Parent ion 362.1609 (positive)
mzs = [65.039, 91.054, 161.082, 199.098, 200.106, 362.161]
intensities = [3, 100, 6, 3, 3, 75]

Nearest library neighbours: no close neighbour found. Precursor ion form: [M+H]+. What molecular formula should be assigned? C20H19N5O2. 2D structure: Cc1cc(N2CC3C(=O)N(Cc4ccccc4)C(=O)C3C2)n2nccc2n1. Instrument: Orbitrap ID-X. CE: merged NCE 20/60.
